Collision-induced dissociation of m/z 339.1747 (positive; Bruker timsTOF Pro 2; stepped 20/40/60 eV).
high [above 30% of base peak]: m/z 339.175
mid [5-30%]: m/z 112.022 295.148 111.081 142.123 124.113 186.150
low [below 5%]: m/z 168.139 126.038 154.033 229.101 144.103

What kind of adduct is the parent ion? [M+H]+. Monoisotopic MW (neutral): 338.1664. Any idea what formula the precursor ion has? C17H27N2O3S+. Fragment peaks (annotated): 295.148 C15H23N2O2S+; 142.123 C8H16NO+; 124.113 C8H14N+; 112.022 C5H6NS+; 111.081 C7H11O+. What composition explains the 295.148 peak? C15H23N2O2S+. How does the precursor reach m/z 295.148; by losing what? C2H4O. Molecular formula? C17H26N2O3S. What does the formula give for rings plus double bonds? 6. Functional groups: amide; morpholine; thiazole. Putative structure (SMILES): Cc1ncsc1CCC(=O)N1CC(C)OC2(CCOC(C)C2)C1.
